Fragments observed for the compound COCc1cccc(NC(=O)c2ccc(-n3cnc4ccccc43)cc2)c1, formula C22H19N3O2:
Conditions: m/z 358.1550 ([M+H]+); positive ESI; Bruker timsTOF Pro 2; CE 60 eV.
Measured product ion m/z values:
Product m/z | 132.045 | 166.067 | 192.069 | 193.077 | 194.085 | 221.072 | 271.124 | 283.116 | 284.121 | 297.125 | 298.134 | 326.129
Height | 14 | 8 | 8 | 64 | 100 | 10 | 36 | 7 | 6 | 5 | 42 | 6
ann | C8H6NO+ | C12H8N+ | C13H8N2+ | C13H9N2+ | C13H10N2+ | C14H9N2O+ | - | - | C19H14N3+ | - | C20H16N3+ | C21H16N3O+
Collision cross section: 198.2
